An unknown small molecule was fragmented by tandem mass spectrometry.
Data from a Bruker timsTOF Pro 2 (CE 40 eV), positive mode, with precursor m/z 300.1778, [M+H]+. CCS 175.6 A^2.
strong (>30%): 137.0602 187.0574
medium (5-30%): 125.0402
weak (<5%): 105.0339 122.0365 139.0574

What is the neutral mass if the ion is [M+H]+? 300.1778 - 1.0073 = 299.1705 Da.
Mass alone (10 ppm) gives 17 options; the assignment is C16H23F2NO2, error +2.8 ppm, RDBE 5.
Annotated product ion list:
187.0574 C9H9F2O2+, loss of C7H15N
137.0602 C8H9O2+, loss of C8H15F2N
125.0402 C7H6FO+, loss of C9H18FNO
122.0365 C7H6O2+, loss of C9H18F2N
Which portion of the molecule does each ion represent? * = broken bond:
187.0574 *Cc1ccc(OC)c(OC(F)F)c1
137.0602 *Cc1ccc(OC)c(O*)c1
122.0365 *Oc1cc(*)ccc1OC
The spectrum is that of (cyclohexylmethyl)({[3-(difluoromethoxy)-4-methoxyphenyl]methyl})amine, C16H23F2NO2, SMILES COc1ccc(CNCC2CCCCC2)cc1OC(F)F.
